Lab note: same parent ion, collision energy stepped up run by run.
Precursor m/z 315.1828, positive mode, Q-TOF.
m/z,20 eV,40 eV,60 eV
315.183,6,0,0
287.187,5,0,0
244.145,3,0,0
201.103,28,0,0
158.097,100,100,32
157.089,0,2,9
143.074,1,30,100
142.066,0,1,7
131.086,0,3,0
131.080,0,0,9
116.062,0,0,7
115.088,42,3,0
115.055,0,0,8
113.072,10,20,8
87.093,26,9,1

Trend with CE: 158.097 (C11H12N+) dominant early, 143.074 (C10H9N+) dominant late.
adduct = [M+H]+
formula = C17H22N4O2
smiles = Cc1ccc2c(CCNC(=O)N3CCNC(=O)C3C)c[nH]c2c1
